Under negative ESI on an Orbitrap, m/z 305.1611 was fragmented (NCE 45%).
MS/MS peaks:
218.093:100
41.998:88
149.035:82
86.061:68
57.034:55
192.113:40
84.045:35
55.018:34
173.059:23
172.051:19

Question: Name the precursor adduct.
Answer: [M-H]-
Question: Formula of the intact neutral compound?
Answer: C15H22N4O3
Question: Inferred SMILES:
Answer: C1C(CO)CN1C(=O)Nc1ccc(N2CCOCC2)nc1C
